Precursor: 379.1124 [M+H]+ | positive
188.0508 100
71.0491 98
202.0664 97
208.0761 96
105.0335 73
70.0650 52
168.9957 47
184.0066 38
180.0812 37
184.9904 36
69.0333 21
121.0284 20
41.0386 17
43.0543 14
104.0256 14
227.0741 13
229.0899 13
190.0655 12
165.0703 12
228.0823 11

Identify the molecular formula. C18H19FN2O4S
Q: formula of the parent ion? C18H20FN2O4S+
Annotate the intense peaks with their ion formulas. 208.0761 C14H10NO+, 184.0066 C7H6NO3S+, 180.0812 C13H10N+, 168.9957 C7H5O3S+, 105.0335 C7H5O+, 71.0491 C4H7O+, 70.0650 C4H8N+, 69.0333 C4H5O+
Which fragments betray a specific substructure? 105.0335 = benzoyl
Structure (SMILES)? C(=O)(Nc1ccc(F)c(C)c1)c1cccc(S(=O)(=O)NC2CCOC2)c1
MS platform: Orbitrap ID-X
Collision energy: NCE 60
